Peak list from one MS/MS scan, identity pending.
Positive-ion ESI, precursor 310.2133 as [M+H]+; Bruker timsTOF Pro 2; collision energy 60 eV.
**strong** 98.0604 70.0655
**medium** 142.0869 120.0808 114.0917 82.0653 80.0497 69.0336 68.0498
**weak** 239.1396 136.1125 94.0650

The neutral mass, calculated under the [M+H]+ assumption, is 310.2133 - 1.0073 = 309.2060 Da.
We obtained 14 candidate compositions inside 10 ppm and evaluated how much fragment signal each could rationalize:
C9H27N9OS +0.3 ppm, 91%
C16H27N3O3 +2.5 ppm, 100%
C10H28N7O2P +5.9 ppm, 91%
C9H24FN9O2 +7.5 ppm, 89%
C11H25F2N7O -9.2 ppm, 85%
Highest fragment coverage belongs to C16H27N3O3, which deviates by +2.5 ppm and has RDBE 5.
Fragment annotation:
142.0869 C7H12NO2+, loss of C9H16N2O
120.0808 C8H10N+, loss of C8H18N2O3
114.0917 C6H12NO+, loss of C10H16N2O2
98.0604 C5H8NO+, loss of C11H20N2O2
82.0653 C5H8N+, loss of C11H20N2O3
70.0655 C4H8N+, loss of C12H20N2O3; pyrrolinium (proline/pyrrolidine immonium)
69.0336 C4H5O+, loss of C12H23N3O2
Best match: COC1CC(CN2CCCC2)N(C(=O)CN2CCCC2=O)C1 [C16H27N3O3]
